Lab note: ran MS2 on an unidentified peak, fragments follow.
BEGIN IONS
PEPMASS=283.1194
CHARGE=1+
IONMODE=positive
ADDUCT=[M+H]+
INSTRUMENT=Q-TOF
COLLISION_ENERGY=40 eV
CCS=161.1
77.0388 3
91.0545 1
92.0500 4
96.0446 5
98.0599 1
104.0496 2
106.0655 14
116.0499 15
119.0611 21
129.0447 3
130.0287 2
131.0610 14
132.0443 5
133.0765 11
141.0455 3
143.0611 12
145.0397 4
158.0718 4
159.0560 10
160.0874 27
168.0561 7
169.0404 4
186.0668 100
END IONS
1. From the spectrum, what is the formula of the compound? C15H14N4O2
2. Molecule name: 2-(5-methyl-1,2-oxazol-3-yl)-N-(1-phenyl-1H-pyrazol-5-yl)acetamide
3. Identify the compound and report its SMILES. Cc1cc(CC(=O)Nc2ccnn2-c2ccccc2)no1
